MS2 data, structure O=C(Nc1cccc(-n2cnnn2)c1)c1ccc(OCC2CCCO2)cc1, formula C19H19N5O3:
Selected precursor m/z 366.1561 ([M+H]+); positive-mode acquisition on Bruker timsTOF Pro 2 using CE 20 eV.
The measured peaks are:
366.155:17[C19H20N5O3+] 338.150:59 323.138:2 282.100:3[C14H12N5O2+] 254.093:27 205.086:100[C12H13O3+] 160.051:3 134.072:4 121.029:64[C7H5O2+] 85.065:27[C5H9O+]
